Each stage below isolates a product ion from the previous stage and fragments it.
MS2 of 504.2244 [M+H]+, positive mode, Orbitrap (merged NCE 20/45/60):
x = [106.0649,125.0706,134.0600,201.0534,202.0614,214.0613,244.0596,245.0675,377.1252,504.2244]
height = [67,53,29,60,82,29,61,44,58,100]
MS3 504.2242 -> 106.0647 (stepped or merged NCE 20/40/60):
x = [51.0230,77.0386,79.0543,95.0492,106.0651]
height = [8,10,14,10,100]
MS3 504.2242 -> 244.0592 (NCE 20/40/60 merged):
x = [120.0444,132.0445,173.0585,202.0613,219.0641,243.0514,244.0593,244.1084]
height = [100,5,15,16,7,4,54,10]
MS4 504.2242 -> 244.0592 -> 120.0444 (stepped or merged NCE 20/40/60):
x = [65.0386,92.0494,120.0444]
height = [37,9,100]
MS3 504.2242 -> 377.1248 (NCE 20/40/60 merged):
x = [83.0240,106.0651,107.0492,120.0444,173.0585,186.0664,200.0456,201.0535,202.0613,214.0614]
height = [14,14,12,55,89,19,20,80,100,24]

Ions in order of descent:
C27H30N5O5+ -(C20H22N4O5)-> C7H8N+
FORMULA: C27H29N5O5
CLASS: Carbonyl compounds
SMILES: CCCn1c(=O)c2[nH]c(-c3ccc(OCC(=O)Nc4ccc(C(C)=O)cc4)cc3)nc2n(CCC)c1=O
